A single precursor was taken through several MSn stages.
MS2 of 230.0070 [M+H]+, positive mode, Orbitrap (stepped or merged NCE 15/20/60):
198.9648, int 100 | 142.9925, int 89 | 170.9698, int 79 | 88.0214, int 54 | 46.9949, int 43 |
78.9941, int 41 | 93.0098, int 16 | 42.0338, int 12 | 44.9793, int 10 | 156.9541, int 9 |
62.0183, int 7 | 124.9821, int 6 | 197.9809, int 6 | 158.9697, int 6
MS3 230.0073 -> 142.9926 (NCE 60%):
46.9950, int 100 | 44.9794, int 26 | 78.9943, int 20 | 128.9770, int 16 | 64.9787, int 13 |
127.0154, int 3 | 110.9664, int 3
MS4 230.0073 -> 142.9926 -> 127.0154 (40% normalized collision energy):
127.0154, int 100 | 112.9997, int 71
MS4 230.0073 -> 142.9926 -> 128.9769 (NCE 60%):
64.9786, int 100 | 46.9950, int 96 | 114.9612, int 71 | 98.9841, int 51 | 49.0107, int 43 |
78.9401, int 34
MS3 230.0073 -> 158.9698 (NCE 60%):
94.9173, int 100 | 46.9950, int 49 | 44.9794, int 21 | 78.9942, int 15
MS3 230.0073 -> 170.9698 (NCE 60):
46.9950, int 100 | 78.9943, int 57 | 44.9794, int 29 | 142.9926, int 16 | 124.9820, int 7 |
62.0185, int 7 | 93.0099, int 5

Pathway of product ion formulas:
C5H13NO3PS2+ -(C3H5NO)-> C2H8O2PS2+
C5H13NO3PS2+ -(C2H5NO)-> C3H8O2PS2+
1. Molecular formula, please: C5H12NO3PS2
2. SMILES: CNC(=O)CSP(=S)(OC)OC
3. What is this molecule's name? dimethoate
